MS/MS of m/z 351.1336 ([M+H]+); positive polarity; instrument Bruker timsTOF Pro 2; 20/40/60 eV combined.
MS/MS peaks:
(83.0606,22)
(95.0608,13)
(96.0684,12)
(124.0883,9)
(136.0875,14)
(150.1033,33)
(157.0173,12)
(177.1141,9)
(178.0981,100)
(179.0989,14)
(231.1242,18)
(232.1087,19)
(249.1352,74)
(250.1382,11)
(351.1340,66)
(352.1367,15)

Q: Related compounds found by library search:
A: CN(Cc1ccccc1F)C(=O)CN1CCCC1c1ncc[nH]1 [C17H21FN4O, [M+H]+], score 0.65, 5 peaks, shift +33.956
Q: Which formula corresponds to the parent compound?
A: C15H19ClN6O2
Q: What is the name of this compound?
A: 3-(4-chloro-1H-pyrazol-1-yl)-N-[(2R,3R)-2-(1-methyl-1H-imidazol-2-yl)-6-oxopiperidin-3-yl]propanamide
Q: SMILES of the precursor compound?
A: O=C1CCC(NC(=O)CCn2cc(Cl)cn2)C(c2nccn2C)N1
